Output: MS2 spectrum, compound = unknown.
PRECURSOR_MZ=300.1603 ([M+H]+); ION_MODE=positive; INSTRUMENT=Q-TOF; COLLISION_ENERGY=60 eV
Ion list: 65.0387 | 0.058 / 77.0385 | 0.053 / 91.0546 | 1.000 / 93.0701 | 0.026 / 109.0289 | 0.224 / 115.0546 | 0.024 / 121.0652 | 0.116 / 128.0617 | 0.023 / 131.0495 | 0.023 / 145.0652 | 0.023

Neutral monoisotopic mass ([M+H]+): 300.1603 - 1.0073 = 299.1530 Da
We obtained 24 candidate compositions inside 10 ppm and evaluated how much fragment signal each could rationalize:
C15H22FNO4 -0.9 ppm, 94%
C18H21NO3 +2.9 ppm, 99%
C13H22ClN5O +5.8 ppm, 94%
C12H22N5O2P +6.4 ppm, 99%
C11H18FN7O2 +8.1 ppm, 99%
Candidate C18H21NO3 preferred (+2.9 ppm, RDBE 9); candidates such as C12H22N5O2P achieve the same coverage only with more heteroatom kinds.
Interpreting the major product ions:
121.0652 C8H9O+, loss of C10H13NO2
109.0289 C6H5O2+, loss of C12H17NO
91.0546 C7H7+, loss of C11H15NO3
77.0385 C6H5+, loss of C12H17NO3; phenyl
65.0387 C5H5+, loss of C13H17NO3
Give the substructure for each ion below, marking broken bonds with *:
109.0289 *C(=O)c1occc1C
77.0385 *c1ccccc1*
65.0387 *CC1(*)CCC1
On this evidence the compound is N-{[1-(2-methoxyphenyl)cyclobutyl]methyl}-3-methylfuran-2-carboxamide (C18H21NO3), SMILES COc1ccccc1C1(CNC(=O)c2occc2C)CCC1.
